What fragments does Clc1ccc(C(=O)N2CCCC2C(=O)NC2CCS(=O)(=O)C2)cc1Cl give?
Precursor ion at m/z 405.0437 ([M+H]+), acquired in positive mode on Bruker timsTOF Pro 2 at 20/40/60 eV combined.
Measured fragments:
<mz>144.9612 172.9564 242.0140 270.0091</mz>
<int>14 100 43 23</int>
<ion>"C6H3Cl2+" "" "C11H10Cl2NO+" "C12H10Cl2NO2+"</ion>
